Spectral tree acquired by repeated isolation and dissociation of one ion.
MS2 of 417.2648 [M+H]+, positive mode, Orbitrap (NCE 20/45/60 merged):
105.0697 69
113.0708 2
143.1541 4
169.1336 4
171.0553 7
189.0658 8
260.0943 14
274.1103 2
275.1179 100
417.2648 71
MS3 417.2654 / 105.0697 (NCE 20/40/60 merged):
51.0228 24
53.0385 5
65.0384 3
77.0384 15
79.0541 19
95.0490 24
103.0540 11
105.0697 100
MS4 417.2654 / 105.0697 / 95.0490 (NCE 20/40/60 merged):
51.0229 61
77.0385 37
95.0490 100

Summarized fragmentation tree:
C26H33N4O+, minus C18H24N4O gives C8H9+
Give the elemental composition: C26H32N4O
Q: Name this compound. 1-{1-[(2-METHYLPHENYL)METHYL]-4-(PYRIDIN-4-YL)-1H-PYRROLE-2-CARBONYL}-4-(2-METHYLPROPYL)PIPERAZINE
Elucidated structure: Cc1ccccc1Cn1cc(-c2ccncc2)cc1C(=O)N1CCN(CC(C)C)CC1
